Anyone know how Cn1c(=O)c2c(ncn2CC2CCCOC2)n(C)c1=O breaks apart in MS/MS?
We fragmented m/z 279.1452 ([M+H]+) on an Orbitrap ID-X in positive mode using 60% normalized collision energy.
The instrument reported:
mass  Relative intensity
41.0384  0.11
42.0337  0.08
43.0177  0.16
43.0541  0.03
53.0383  0.07
55.0540  0.16
57.0332  0.21
69.0444  0.12
69.0696  0.08
79.0539  0.30
81.0695  0.40
96.0553  0.17
109.0394  0.05
124.0503  1.00
142.0610  0.08
181.0721  0.45
